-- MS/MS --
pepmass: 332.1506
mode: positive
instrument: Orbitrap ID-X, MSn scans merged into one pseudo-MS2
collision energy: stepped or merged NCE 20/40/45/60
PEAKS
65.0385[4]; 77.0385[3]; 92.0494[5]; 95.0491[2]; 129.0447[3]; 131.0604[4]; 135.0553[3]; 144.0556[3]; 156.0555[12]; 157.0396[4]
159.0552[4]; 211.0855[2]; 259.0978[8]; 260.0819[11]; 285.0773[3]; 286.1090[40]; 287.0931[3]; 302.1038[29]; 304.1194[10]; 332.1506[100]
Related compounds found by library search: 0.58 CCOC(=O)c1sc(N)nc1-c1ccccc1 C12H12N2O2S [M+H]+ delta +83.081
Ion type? [M+H]+
Monoisotopic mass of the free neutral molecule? 331.1433
Formulas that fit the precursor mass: C19H17N5O (0.0 ppm), C19H25NS2 (+1.5 ppm), C11H27ClN3O4P (+1.7 ppm), C16H18FN5O2 (-3.4 ppm), C14H17F4N5 (+4.0 ppm); 23 CHNOPSFCl formulas within 5 ppm
Elemental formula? C19H17N5O
Which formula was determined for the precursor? C19H18N5O+
Note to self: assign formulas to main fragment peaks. 304.1194 C17H14N5O+; 302.1038 C17H12N5O+; 287.0931 C17H11N4O+; 286.1090 C17H12N5+; 92.0494 C6H6N+; 77.0385 C6H5+; 65.0385 C5H5+
Rings/DBs: 14
Does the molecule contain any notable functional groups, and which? aniline nitrogen; benzene ring; pyrazole; pyrimidine
Structure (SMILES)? c1(Nc2ncnc3c2cnn3-c2ccccc2)ccccc1OCC
